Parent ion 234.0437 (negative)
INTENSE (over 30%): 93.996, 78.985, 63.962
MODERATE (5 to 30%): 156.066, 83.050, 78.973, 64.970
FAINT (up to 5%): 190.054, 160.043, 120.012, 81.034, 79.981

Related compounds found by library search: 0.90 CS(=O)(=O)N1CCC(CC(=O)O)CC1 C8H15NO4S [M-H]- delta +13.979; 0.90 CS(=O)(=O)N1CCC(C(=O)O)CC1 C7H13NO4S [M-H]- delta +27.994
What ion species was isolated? [M-H]-
Molecular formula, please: C8H13NO5S
Product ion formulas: 93.996 CH4NO2S-, 78.985 CH3O2S-, 63.962 O2S-
Suggested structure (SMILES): OC(=O)C12COCC1CN(S(C)(=O)=O)C2
MS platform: Orbitrap ID-X
CE: NCE 60
